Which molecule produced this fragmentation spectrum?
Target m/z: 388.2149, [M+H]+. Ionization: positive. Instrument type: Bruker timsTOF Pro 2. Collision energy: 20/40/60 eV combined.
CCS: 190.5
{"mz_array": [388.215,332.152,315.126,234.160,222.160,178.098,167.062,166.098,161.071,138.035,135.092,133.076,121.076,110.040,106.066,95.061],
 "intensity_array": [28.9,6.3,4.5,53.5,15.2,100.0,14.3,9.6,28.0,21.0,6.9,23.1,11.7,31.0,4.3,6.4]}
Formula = C20H26FN5O2
Smiles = Cn1cc(C2C(CNC(=O)Cc3ccc(F)cn3)CC(=O)N2C(C)(C)C)cn1
